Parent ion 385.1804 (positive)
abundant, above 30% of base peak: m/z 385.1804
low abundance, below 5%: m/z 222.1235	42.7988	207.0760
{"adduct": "[M+H]+", "neutral_mass": "384.1732", "formula": "C19H24N6OS", "smiles": "CCc1cc(=O)n2nc(N(C)CC3CCN(c4ccncc4)CC3)sc2n1", "instrument": "Orbitrap ID-X", "collision_energy": "NCE 20%"}
